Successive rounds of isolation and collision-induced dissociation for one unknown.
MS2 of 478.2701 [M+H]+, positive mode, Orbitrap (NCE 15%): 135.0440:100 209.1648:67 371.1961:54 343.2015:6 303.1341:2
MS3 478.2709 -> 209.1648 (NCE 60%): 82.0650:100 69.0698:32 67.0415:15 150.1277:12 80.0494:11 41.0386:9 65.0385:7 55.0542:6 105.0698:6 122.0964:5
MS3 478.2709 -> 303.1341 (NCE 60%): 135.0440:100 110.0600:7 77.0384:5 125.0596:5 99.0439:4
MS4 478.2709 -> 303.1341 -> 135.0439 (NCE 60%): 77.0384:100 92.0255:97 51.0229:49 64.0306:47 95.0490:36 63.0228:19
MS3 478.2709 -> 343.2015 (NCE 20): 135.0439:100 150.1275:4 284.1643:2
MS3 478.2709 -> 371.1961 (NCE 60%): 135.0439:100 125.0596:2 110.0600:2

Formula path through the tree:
C28H36N3O4+ -(C16H15NO3)-> C12H21N2O+
C28H36N3O4+ -(C12H17N)-> C16H19N2O4+ -(C8H12N2O2)-> C8H7O2+
C28H36N3O4+ -(C8H9NO)-> C20H27N2O3+
C28H36N3O4+ -(C7H9N)-> C21H27N2O4+
From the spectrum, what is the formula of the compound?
C28H35N3O4
Structure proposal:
COc1ccc(C(=O)N(C2CCCC2)C2(C(=O)NCc3ccccc3)CCN(C(C)=O)CC2)cc1
Name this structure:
1-ACETYL-N-BENZYL-4-(N-CYCLOPENTYL4-METHOXYBENZAMIDO)PIPERIDINE-4-CARBOXAMIDE
